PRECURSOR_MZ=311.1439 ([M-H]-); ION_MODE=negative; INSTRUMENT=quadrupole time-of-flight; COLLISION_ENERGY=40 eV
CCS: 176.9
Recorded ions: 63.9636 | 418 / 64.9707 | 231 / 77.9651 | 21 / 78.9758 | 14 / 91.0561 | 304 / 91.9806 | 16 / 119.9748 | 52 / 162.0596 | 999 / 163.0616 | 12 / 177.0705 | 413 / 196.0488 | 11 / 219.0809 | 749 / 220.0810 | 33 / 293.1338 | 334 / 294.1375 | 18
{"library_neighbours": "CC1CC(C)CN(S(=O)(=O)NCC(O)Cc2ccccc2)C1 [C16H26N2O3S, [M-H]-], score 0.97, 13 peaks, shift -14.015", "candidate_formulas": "C13H18F2N6O (+0.5 ppm), C15H24N2O3S (+1.3 ppm), C13H26F2N2S2 (+2.0 ppm), C9H25N6O2PS (+4.6 ppm); 36 CHNOPSFCl formulas within 10 ppm", "formula": "C15H24N2O3S", "fragments": "293.1338 C15H21N2O2S-, 219.0809 C8H15N2O3S-, 177.0705 C6H13N2O2S-, 162.0596 C6H12NO2S-, 63.9636 O2S-", "neutral_losses": "H2O (water) to 293.1338, C7H8 (toluene) to 219.0809", "smiles": "CC1CCCN(S(=O)(=O)NCC(O)Cc2ccccc2)C1"}
